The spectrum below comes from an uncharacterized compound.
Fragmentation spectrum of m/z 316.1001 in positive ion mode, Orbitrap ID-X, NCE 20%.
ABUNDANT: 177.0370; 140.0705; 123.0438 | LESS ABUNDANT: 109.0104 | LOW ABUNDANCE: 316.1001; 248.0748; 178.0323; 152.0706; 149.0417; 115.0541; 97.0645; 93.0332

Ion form [M+H]+; neutral M computed as 316.1001 - 1.0073 = 315.0928.
A 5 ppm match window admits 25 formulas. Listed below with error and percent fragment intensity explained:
C17H17NO3S -0.3 ppm, 100%
C8H19FN5O3PS -0.6 ppm, 100%
C11H18N5O2PS +3.0 ppm, 100%
C14H18FNO4S -3.9 ppm, 100%
C10H14FN7O2S +4.6 ppm, 100%
Tie-break: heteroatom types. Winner C17H17NO3S (-0.3 ppm, RDBE 10); runner-up C11H18N5O2PS needs more element kinds.
Product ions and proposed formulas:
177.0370 C10H9OS+, loss of C7H9NO2
140.0705 C7H10NO2+, loss of C10H8OS
123.0438 C7H7O2+, loss of C10H11NOS
109.0104 C6H5S+, loss of C11H13NO3
97.0645 C6H9O+, loss of C11H9NO2S
Explained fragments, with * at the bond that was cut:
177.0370 *CC(c1ccsc1)c1ccco1
140.0705 *NC(=O)c1cc(C)oc1C
123.0438 *C(=O)c1cc(C)oc1C
109.0104 *CC(*)c1ccsc1
The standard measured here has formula C17H17NO3S and structure Cc1cc(C(=O)NCC(c2ccsc2)c2ccco2)c(C)o1.
